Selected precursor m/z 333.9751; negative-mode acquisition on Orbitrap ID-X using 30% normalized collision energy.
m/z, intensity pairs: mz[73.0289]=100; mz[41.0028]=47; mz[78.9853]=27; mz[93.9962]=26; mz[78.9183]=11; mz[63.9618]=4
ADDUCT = [M-H]-
PRECURSOR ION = C11H13BrNO4S-
DIAGNOSTIC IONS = 78.9183 = bromide
FORMULA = C11H14BrNO4S
RDBE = 5
SMILES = COC(=O)CC(NS(C)(=O)=O)c1ccc(Br)cc1
